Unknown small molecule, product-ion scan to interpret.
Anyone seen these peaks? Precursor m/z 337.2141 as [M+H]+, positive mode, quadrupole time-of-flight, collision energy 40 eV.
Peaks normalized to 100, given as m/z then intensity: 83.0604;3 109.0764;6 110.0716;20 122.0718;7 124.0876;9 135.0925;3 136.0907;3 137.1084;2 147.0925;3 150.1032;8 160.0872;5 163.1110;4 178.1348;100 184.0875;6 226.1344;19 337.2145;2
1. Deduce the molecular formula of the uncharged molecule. C19H24N6
2. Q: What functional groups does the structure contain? aniline nitrogen, benzene ring, piperidine, pyrazole, pyrimidine
3. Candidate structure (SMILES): Cc1cc(N2CCCC(Nc3ncnc4c(C)cccc34)C2)n(C)n1
4. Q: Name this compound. N-[1-(1,3-dimethyl-1H-pyrazol-5-yl)piperidin-3-yl]-8-methylquinazolin-4-amine
